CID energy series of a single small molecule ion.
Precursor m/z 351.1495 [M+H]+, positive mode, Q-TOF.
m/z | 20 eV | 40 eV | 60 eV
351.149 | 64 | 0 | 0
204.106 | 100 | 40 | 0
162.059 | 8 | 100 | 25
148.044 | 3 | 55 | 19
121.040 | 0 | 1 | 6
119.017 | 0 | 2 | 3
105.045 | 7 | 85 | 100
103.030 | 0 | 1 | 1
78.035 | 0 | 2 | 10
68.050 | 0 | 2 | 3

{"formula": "C16H22N4O3S", "smiles": "CCCCN(Cc1nc(-c2cccnc2)no1)C1CCS(=O)(=O)C1", "name": "3-[butyl({[3-(pyridin-3-yl)-1,2,4-oxadiazol-5-yl]methyl})amino]-1lambda6-thiolane-1,1-dione"}
